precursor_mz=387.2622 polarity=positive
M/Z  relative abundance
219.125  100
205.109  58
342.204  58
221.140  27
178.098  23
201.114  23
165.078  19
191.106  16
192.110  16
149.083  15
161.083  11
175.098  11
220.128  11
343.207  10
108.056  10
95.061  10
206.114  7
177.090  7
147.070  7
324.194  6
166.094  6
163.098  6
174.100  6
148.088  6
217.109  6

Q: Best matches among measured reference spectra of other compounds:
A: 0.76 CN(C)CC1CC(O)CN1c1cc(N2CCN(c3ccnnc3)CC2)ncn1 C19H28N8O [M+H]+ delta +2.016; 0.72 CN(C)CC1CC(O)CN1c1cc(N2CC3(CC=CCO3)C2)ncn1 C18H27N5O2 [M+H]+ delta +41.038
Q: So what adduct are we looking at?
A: [M+H]+
Q: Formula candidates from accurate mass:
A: C19H30N8O (+1.7 ppm), C15H35FN4O6 (+2.2 ppm), C13H35FN8O2S (-10.0 ppm); 33 CHNOPSFCl formulas within 10 ppm
Q: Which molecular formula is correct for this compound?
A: C19H30N8O
Q: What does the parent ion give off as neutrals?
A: C2H7N (dimethylamine or ethylamine) to 342.204
Q: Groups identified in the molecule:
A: alcohol, tertiary amine, piperazine, pyrrolidine, pyrazole, pyrimidine
Q: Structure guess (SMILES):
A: CN(C)CC1CC(O)CN1c1cc(N2CCN(c3cnn(C)c3)CC2)ncn1
Q: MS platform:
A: Bruker timsTOF Pro 2
Q: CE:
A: 60 eV
Q: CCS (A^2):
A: 205.7
